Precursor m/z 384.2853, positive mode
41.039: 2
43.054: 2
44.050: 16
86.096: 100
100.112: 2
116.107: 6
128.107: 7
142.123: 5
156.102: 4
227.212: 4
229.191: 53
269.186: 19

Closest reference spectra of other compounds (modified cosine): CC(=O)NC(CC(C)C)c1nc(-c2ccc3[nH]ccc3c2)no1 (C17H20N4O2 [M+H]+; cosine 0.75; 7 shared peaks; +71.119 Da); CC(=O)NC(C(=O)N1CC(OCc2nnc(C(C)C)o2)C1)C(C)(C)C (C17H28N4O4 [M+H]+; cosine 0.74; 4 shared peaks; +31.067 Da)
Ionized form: [M+H]+
Suggest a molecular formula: C20H37N3O4
Which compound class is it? Carboxylic acids and derivatives / Amino acids, peptides, and analogues
Known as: Calpain inhibitor I
Tentative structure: CCCCC(C=O)NC(=O)C(CC(C)C)NC(=O)C(CC(C)C)NC(C)=O
MS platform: Orbitrap ID-X, MSn scans merged into one pseudo-MS2
Which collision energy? merged NCE 15/20/40/60
